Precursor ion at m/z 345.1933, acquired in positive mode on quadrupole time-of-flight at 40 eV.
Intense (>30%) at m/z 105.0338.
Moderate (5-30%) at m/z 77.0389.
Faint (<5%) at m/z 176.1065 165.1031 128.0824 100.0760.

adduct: [M+H]+
formula: C18H24N4O3
fragments: 105.0338 C7H5O+, 77.0389 C6H5+
diagnostic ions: 105.0338 = benzoyl; 77.0389 = phenyl
groups: amide, benzene ring
smiles: CC(=O)NC(C)(C)c1noc(C(NC(=O)c2ccccc2)C(C)C)n1
name: N-{1-[3-(2-acetamidopropan-2-yl)-1,2,4-oxadiazol-5-yl]-2-methylpropyl}benzamide
